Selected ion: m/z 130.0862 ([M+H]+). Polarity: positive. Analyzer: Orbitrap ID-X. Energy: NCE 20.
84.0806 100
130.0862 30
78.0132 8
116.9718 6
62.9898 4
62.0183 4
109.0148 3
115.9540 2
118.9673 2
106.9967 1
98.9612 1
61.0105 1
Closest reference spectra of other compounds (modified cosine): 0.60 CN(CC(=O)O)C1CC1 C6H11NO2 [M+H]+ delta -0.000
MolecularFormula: C6H11NO2
Hallmark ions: 84.0806 = tetrahydropyridinium (piperidine type)
Enter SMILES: O=C(O)C1CCCCN1
What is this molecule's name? L-pipecolate
